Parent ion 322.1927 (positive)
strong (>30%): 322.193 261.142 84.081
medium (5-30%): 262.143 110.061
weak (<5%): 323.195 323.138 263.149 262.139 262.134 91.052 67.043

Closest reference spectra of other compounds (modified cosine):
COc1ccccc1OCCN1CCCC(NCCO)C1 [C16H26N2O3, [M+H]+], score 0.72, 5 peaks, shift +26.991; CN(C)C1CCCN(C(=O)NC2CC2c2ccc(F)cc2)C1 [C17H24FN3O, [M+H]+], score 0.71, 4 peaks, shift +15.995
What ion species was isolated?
[M+H]+
Which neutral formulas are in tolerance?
C17H24FN3O2 (+0.5 ppm), C19H28ClNO (-1.6 ppm), C20H23N3O (+4.1 ppm), C12H24F5N3O (+4.6 ppm); 16 CHNOPSFCl formulas within 10 ppm
Elemental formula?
C17H24FN3O2
Assign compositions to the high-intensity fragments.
110.061 C6H8NO+; 84.081 C5H10N+; 67.043 C4H5N+
Best-matching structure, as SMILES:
C(C(=O)NCCNC(=O)NC1CCCC1C)c1ccc(F)cc1
Which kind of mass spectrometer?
Bruker timsTOF Pro 2
Which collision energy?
20 eV
CCS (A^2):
180.8
